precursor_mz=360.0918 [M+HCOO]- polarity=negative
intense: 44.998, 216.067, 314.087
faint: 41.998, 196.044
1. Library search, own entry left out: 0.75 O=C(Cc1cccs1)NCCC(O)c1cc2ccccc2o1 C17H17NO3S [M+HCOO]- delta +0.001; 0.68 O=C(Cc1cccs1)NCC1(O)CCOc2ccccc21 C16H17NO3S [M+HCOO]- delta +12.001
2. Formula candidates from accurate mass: C10H23ClN3O2PS (-0.4 ppm), C17H17NO3S (+2.2 ppm), C8H18ClN5O6 (-3.1 ppm); 21 CHNOPSFCl formulas within 5 ppm
3. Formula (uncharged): C17H17NO3S
4. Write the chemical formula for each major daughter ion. 314.087 C17H16NO3S-, 216.067 C12H10NO3-, 196.044 C9H10NO2S-
5. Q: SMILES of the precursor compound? CC(O)(CNC(=O)c1cc2ccccc2o1)Cc1ccsc1
6. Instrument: Orbitrap ID-X
7. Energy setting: NCE 20%
